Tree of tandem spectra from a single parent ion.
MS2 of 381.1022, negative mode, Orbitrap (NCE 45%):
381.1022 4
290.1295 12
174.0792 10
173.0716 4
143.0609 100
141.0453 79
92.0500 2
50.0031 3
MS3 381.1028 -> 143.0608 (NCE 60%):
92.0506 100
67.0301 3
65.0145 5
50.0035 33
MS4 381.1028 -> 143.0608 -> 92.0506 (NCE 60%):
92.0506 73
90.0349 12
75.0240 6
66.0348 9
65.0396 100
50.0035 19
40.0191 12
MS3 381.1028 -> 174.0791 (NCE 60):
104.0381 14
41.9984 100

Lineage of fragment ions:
C19H17N4O3S- -(C9H7N2O2S)-> C10H10N2O-
adduct	[M-H]-
formula	C19H18N4O3S
smiles	O=C1CCCc2cc(NS(=O)(=O)c3cnn(-c4ccccc4)c3)ccc2N1
